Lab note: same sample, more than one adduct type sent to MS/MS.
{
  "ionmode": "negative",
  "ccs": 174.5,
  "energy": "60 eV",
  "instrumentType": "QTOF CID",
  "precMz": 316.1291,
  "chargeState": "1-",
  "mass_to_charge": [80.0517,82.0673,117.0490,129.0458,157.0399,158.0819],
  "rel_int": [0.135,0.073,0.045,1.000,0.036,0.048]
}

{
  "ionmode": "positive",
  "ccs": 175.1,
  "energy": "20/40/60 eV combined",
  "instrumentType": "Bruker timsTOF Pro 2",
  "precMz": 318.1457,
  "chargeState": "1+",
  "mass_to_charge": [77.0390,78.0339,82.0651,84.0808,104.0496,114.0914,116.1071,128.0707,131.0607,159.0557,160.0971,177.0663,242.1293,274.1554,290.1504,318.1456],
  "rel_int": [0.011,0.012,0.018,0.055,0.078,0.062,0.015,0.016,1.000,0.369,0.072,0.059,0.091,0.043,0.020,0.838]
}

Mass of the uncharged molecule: 317.1364 from 316.1291 as [M-H]-; 317.1384 from 318.1457 as [M+H]+.
Question: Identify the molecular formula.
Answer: C16H19N3O4
Question: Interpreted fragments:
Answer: from the [M-H]- precursor, 158.0819 C7H12NO3-; 157.0399 C9H5N2O-; 129.0458 C8H5N2-; 82.0673 C5H8N-; 80.0517 C5H6N-
Question: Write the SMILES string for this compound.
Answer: COCC1(C(=O)O)CCCN1C(=O)Cc1c[nH]c2ncccc12
